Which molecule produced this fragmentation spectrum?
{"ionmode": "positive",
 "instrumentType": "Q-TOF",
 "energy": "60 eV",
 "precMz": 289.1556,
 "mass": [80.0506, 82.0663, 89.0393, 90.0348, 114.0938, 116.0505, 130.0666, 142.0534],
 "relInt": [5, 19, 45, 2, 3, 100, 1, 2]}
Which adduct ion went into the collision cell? [M+H]+
Candidate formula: C16H20N2O3
Give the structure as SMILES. COCC1CC(OC)CN1C(=O)Cc1ccc(C#N)cc1
What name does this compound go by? 4-{2-[(2S,4S)-4-methoxy-2-(methoxymethyl)pyrrolidin-1-yl]-2-oxoethyl}benzonitrile
